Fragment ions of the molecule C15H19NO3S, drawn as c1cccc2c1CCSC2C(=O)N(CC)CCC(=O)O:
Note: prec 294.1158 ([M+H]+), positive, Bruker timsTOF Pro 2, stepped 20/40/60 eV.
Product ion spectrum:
strong (>30%): 149.043 [C9H9S+] 115.055 [C9H7+]
medium (5-30%): 118.087 [C5H12NO2+] 134.019 [C8H6S+]
weak (<5%): 294.117 [C15H20NO3S+] 276.106 [C15H18NO2S+]
